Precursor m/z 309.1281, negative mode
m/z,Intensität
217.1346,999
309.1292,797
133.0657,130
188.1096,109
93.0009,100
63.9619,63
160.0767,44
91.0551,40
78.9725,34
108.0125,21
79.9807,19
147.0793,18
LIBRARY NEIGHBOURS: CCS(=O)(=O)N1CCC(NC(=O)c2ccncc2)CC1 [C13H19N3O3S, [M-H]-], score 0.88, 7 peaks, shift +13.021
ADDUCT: [M-H]-
FORMULA: C15H22N2O3S
FRAGMENTS: 217.1346 C13H17N2O-, 188.1096 C12H14NO-, 160.0767 C10H10NO-, 133.0657 C9H9O-, 93.0009 C2H5O2S-, 91.0551 C7H7-, 78.9725 HNO2S-, 63.9619 O2S-
SMILES: CCS(=O)(=O)N1CCC(NC(=O)c2cccc(C)c2)CC1
INSTRUMENT: Bruker timsTOF Pro 2
COLLISION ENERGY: 20/40/60 eV combined
CCS: 177.4
